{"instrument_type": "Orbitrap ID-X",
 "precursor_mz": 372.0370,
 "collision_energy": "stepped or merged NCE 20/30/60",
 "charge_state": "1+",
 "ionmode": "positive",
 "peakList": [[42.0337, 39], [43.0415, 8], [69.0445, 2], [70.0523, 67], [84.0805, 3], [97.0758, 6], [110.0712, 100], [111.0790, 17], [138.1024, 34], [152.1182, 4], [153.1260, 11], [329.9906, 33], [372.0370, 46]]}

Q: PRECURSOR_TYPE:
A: [M+H]+
Q: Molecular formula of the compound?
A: C14H18BrN3O2S
Q: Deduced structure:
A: Cc1nn(C(C)C)c(C)c1NS(=O)(=O)c1ccc(Br)cc1
